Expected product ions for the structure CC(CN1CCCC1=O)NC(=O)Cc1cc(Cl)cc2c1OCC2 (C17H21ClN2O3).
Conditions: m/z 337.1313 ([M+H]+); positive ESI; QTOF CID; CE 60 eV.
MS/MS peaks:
peaks = [
    (69.0351,0.03,"C4H5O+"),
    (77.0397,0.11,"C6H5+"),
    (98.0610,0.04,"C5H8NO+"),
    (98.0973,0.16,"C6H12N+"),
    (102.0478,0.02,"C8H6+"),
    (103.0553,0.38,"C8H7+"),
    (104.0627,0.13,"C8H8+"),
    (125.1081,0.06,"C7H13N2+"),
    (126.0922,1.00,"C7H12NO+"),
    (131.0496,0.03,"C9H7O+"),
    (132.0577,0.06),
    (139.0318,0.72,"C8H8Cl+"),
    (167.0266,0.76,"C9H8ClO+")
]
CCS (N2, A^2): 180.1
